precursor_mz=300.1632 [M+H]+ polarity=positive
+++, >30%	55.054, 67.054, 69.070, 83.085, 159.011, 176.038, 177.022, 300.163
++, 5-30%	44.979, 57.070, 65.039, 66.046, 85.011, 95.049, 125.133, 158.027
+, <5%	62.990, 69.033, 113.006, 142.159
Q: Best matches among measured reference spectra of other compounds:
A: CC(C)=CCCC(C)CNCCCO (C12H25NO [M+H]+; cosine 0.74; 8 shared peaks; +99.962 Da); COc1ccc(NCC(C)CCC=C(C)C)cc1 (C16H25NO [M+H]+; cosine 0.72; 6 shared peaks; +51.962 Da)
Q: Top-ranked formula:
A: C15H25NO3S
Q: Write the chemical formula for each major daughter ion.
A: 176.038 C6H10NO3S+; 159.011 C6H7O3S+; 83.085 C6H11+; 69.070 C5H9+; 55.054 C4H7+
Q: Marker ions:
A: 57.070 = butyl cation
Q: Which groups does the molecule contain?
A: amide; sulfone
Q: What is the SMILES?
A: C(C(=O)NC(CC)C1CCCCC1)C1C=CS(=O)(=O)C1
Q: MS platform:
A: Orbitrap ID-X, MSn scans merged into one pseudo-MS2
Q: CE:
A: merged NCE 20/30/40/60
